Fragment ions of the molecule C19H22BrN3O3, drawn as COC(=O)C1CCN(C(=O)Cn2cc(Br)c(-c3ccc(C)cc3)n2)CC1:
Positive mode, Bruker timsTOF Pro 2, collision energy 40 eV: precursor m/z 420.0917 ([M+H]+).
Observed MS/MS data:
82.065[80] 142.087[50] 143.074[18] 156.103[85] 170.085[53] 249.003[100] 420.093[18]
